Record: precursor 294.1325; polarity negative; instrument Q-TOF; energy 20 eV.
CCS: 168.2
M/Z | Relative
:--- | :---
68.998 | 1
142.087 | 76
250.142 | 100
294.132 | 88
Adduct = [M-H]-
Neutral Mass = 295.1395
Formula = C13H20F3NO3
Precursor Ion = C13H19F3NO3-
Groups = carboxylic acid; amide; piperidine; trifluoromethyl
Smiles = CC1C(C(=O)O)CCCN1C(=O)CC(C)(C)C(F)(F)F
